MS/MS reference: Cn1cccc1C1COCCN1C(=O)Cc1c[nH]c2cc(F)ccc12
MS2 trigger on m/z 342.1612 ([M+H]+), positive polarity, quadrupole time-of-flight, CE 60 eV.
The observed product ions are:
- 82.0657;2
- 86.0607;29
- 86.0699;4
- 94.0656;6
- 101.0401;5
- 124.0774;6
- 128.0508;8
- 132.0823;6
- 146.0421;3
- 148.0572;100
